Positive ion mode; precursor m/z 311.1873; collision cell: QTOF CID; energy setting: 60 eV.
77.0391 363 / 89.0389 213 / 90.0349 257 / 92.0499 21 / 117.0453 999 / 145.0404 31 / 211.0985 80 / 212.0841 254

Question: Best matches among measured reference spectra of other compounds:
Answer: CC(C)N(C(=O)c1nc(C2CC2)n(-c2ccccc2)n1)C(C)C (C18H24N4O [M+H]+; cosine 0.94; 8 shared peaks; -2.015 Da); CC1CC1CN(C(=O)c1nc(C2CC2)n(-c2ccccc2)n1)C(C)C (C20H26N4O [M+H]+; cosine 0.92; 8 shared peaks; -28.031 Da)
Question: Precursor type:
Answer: [M+H]+
Question: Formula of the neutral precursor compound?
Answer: C18H22N4O
Question: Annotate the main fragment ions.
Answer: 212.0841 C12H10N3O+; 211.0985 C12H11N4+; 90.0349 C6H4N+; 77.0391 C6H5+
Question: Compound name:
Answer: 5-cyclopropyl-N-(cyclopropylmethyl)-N-ethyl-1-phenyl-1H-1,2,4-triazole-3-carboxamide
Question: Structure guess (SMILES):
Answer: CCN(CC1CC1)C(=O)c1nc(C2CC2)n(-c2ccccc2)n1
